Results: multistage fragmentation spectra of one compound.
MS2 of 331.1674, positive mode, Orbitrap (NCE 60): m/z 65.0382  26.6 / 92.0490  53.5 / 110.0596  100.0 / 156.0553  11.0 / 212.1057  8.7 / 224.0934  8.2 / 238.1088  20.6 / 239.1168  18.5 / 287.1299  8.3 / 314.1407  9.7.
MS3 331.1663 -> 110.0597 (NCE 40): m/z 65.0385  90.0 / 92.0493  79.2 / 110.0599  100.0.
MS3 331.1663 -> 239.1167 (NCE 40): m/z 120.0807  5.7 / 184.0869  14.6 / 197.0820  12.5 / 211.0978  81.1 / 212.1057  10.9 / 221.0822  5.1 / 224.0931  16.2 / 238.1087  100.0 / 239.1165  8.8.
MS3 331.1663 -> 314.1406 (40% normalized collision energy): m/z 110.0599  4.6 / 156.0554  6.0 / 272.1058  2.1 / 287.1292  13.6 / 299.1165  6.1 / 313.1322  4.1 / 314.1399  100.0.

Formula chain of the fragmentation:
C19H19N6+ -(C6H6N)-> C13H13N5+
C19H19N6+ -(H3N)-> C19H16N5+
1. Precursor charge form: [M+H]+
2. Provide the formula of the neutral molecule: C19H18N6
3. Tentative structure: Cc1ccc(-n2ncc3c(NCc4ccccn4)ncnc32)cc1C
